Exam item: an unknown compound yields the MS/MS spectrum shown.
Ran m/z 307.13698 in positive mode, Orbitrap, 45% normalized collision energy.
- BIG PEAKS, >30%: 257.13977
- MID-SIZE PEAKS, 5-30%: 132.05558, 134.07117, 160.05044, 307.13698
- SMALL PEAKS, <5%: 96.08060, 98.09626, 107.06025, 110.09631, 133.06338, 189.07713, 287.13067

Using [M+H]+, the arithmetic 307.13698 - 1.0073 gives 306.1297 Da for M.
How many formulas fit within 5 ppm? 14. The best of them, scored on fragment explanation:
C7H18ClF3N8 +0.6 ppm, 82%
C15H16F2N4O +1.6 ppm, 100%
C11H21F3O6 +2.2 ppm, 74%
C15H24F2S2 +3.1 ppm, 76%
C7H20F2N6O3S +3.7 ppm, 77%
Formula C15H16F2N4O matches the most product ion signal (+1.6 ppm, 9 rings plus double bonds).
Main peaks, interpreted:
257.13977 C14H17N4O+, loss of CF2
160.05044 C8H6N3O+, loss of C7H11F2N
134.07117 C7H8N3+, loss of C8H9F2NO
132.05558 C7H6N3+, loss of C8H11F2NO
96.08060 C6H10N+, loss of C9H7F2N3O
Fragments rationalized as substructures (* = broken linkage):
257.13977 *CC1(*)CCN(C(=O)Cn2ncc3ncccc32)CC1
160.05044 *C(=O)Cn1ncc2ncccc21
134.07117 *Cn1ncc2ncccc21
132.05558 *Cn1ncc2ncccc21
Record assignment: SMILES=O=C(Cn1ncc2ncccc21)N1CCC2(CC1)CC2(F)F; formula=C15H16F2N4O
